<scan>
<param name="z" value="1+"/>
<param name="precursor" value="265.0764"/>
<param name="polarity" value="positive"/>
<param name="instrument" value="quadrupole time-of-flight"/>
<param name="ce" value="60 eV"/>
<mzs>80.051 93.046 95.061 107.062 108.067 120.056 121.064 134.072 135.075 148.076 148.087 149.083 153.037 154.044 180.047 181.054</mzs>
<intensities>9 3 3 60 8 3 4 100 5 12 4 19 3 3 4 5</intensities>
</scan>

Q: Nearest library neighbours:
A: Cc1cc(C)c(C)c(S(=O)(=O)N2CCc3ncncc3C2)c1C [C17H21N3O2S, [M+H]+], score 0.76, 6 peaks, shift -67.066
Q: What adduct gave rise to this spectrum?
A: [M+H]+
Q: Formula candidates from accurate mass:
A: C12H18Cl2O2 (+2.8 ppm), C16H9FN2O (-2.9 ppm), C11H12N4O2S (+3.9 ppm), C10H16O6S (+9.0 ppm); 32 CHNOPSFCl formulas within 10 ppm
Q: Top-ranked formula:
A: C11H12N4O2S
Q: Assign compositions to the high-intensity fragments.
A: 181.054 C7H9N4S+; 149.083 C7H9N4+
Q: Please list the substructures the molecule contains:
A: lactone, thioether, pyrimidine
Q: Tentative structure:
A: Cc1cc(C)n2nc(SC3CCOC3=O)nc2n1
